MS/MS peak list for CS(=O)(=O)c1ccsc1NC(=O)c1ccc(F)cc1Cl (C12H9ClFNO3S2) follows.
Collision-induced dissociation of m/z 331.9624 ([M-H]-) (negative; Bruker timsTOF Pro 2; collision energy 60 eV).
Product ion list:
5–30 % at m/z 63.9650, 78.9842, 78.9868 [CH3O2S-], 78.9894, 84.9753, 95.9941, 97.0020, 141.9959, 159.9513 [C4H2NO2S2-], 216.9954, 251.9649, 251.9714, 251.9794.
> 30 % at m/z 95.9905 [C4H2NS-], 187.9973 [C10H3FNS-].
